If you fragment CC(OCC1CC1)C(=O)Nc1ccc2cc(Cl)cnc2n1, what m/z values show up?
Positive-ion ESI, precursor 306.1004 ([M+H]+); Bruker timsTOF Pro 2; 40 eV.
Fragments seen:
234.080|5 <C12H13ClN3+>
206.048|87 <C10H9ClN3+>
192.033|6 <C9H7ClN3+>
190.018|3 <C9H5ClN3+>
181.031|9
180.033|100 <C8H7ClN3+>
179.038|18
163.007|18 <C8H4ClN2+>
Collision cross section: 171.7
